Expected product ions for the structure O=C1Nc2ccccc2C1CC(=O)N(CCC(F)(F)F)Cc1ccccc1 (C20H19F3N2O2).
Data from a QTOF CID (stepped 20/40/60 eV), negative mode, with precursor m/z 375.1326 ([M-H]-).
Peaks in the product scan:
major (30-100%): 144.045 146.061 279.114 375.133
moderate (5-30%): 116.050 118.066 128.050 172.040
Collision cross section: 190.5
